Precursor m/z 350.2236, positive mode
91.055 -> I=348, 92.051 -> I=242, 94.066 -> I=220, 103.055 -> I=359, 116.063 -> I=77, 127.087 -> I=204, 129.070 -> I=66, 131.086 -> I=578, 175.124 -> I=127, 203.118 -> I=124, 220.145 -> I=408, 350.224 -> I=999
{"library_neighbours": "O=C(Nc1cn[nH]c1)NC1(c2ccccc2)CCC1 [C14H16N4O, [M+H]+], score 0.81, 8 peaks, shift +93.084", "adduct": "[M+H]+", "formula": "C22H27N3O", "fragments": "220.145 C12H18N3O+, 131.086 C10H11+, 103.055 C8H7+", "smiles": "c1ccc(C2(NC(=O)C3CCCN(Cc4cccnc4)C3)CCC2)cc1", "instrument": "Bruker timsTOF Pro 2", "collision_energy": "stepped 20/40/60 eV", "ccs": "187.7"}
